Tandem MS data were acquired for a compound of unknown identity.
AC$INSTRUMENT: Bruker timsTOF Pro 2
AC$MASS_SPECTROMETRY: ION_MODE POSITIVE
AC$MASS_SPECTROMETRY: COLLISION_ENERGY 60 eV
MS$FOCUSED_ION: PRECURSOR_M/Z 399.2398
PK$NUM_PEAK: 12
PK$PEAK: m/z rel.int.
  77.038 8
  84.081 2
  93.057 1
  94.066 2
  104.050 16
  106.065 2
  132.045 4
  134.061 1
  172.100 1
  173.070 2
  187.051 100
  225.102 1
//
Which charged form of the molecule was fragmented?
[M+H]+
What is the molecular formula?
C22H30N4O3
Identify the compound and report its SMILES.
CC(=O)N(C)C1CCN(C(=O)c2nn(-c3ccccc3)cc2OCC(C)C)CC1
Name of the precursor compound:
N-methyl-N-{1-[4-(2-methylpropoxy)-1-phenyl-1H-pyrazole-3-carbonyl]piperidin-4-yl}acetamide
